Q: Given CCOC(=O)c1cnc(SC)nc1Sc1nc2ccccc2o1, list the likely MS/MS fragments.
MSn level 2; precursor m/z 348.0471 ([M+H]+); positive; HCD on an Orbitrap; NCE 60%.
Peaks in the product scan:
(92.9827,37),
(125.0168,40) C5H5N2S+,
(136.9805,50) C5HN2OS+,
(141.0447,31),
(145.0397,82),
(169.0398,53),
(176.0042,42),
(200.9788,61) C6H5N2O2S2+,
(201.0120,100),
(218.9897,71),
(229.0070,89),
(302.0058,98) C13H8N3O2S2+
